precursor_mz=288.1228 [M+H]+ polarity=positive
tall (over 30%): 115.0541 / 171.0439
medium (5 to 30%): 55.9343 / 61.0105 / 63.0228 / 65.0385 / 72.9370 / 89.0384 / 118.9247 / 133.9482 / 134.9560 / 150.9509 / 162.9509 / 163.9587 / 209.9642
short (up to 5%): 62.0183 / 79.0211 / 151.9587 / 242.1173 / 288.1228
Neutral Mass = 287.1158
Formula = C16H17NO4
Rdbe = 9
Smiles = C(=O)(O)C(NC(=O)c1cc2ccccc2cc1O)C(C)C
Instrument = Orbitrap ID-X, MSn scans merged into one pseudo-MS2
Collision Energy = merged NCE 15/20/40/60
